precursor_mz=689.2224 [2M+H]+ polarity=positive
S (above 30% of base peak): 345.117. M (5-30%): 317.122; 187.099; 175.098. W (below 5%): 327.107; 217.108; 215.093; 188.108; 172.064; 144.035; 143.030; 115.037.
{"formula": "C17H14F2N4O2", "smiles": "c1cc(OCC(=O)Nc2ccccc2-c2nncn2C)c(F)cc1F", "instrument": "Bruker timsTOF Pro 2", "collision_energy": "20/40/60 eV combined", "ccs": "240.2"}
